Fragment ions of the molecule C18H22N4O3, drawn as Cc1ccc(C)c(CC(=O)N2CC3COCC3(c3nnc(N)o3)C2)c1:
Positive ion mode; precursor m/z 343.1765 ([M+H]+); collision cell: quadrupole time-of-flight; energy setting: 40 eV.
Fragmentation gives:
s [30-100%] at m/z 119.0861 [C9H11+]	197.1040 [C8H13N4O2+].
m [5-30%] at m/z 91.0547 [C7H7+]	154.0619 [C6H8N3O2+]	154.0984 [C7H12N3O+]	180.0774 [C8H10N3O2+].
w [0-5%] at m/z 86.0352 [C2H4N3O+]	150.0667 [C7H8N3O+].
Collision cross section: 182.7
